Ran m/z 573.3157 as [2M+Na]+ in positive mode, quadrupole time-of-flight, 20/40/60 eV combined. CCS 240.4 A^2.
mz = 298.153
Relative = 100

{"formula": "C15H21N3O2", "fragments": "298.153 C15H21N3NaO2+"}
